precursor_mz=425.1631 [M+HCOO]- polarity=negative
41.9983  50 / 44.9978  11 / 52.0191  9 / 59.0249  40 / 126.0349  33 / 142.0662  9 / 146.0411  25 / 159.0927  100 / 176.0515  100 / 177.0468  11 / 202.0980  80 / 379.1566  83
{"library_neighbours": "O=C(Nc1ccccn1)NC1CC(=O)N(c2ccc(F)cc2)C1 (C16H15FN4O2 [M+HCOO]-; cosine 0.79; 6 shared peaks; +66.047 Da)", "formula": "C21H21FN4O2", "fragments": "379.1566 C21H20FN4O2-, 202.0980 C11H12N3O-, 176.0515 C10H7FNO-, 159.0927 C10H11N2-, 146.0411 C9H5FN-, 126.0349 C9H4N-, 59.0249 CH3N2O-, 41.9983 CNO-", "neutral_losses": "CH2O2 (formic acid from the adduct) to 379.1566", "smiles": "C1(NC(=O)NCCc2c[nH]c3ccccc23)CC(=O)N(c2ccc(F)cc2)C1", "instrument": "Orbitrap ID-X, MSn scans merged into one pseudo-MS2", "collision_energy": "stepped or merged NCE 15/20/40/60"}
